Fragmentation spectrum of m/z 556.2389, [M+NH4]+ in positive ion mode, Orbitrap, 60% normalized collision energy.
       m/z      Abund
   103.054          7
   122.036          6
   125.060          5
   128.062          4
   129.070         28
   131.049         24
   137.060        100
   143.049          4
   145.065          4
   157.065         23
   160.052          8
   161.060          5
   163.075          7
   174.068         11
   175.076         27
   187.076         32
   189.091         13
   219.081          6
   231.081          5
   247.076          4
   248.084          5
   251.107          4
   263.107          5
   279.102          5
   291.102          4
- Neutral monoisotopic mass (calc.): 538.2050
- what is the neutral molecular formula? C26H34O12
- Ontology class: Lignans, neolignans and related compounds / Lignan glycosides
- Natural-product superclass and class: Shikimates and Phenylpropanoids > Lignans
- Deduced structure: COc1cc(C(O)C2COC(c3ccc(OC4OC(CO)C(O)C(O)C4O)c(OC)c3)C2CO)ccc1O
- Annotated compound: challenge-125
